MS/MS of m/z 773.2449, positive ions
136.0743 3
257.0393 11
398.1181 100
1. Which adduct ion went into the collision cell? [2M+Na]+
2. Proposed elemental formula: C20H19F2NO4
3. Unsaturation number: 11
4. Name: 2-(1-{3,4'-difluoro-[1,1'-biphenyl]-4-yl}-N-(oxan-4-yl)formamido)acetic acid
5. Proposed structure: O=C(O)CN(C(=O)c1ccc(-c2ccc(F)cc2)cc1F)C1CCOCC1
6. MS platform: Bruker timsTOF Pro 2
7. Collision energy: 20/40/60 eV combined
8. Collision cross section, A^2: 280.2
